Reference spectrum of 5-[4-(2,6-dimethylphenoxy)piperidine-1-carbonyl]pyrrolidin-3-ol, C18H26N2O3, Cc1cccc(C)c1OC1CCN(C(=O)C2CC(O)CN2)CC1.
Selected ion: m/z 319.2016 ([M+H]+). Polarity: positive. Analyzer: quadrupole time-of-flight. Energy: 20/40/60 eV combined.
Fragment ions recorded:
86.0609: 100, 319.2028: 85, 206.1545: 62, 68.0504: 25, 84.0817: 21
